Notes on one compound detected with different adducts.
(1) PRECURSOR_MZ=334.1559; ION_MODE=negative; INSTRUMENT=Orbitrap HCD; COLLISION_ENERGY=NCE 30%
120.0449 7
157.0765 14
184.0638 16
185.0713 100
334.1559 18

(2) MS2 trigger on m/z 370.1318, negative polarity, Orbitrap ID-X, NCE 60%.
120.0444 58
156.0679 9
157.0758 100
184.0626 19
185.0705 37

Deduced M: 335.1632 from 334.1559 as [M-H]-; 335.1624 from 370.1318 as [M+Cl]-.
1. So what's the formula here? C20H21N3O2
2. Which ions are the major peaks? from the [M+Cl]- precursor, 185.0705 C11H9N2O-, 184.0626 C11H8N2O-, 157.0758 C10H9N2-, 156.0679 C10H8N2-, 120.0444 C7H6NO-
3. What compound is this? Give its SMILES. CCOc1ccc(N2CC(c3nc4ccc(C)cc4[nH]3)CC2=O)cc1
